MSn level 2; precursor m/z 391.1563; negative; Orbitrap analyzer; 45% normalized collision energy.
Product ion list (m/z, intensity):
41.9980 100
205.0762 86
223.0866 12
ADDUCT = [M-H]-
FORMULA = C25H20N4O
FRAGMENTS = 205.0762 C14H9N2-; 41.9980 CNO-
CLASS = Quinoline carboxamides
GROUPS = amide, benzene ring, pyridine, indole
SMILES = O=C(NCCc1c[nH]c2ccccc12)c1cc(-c2cccnc2)nc2ccccc12
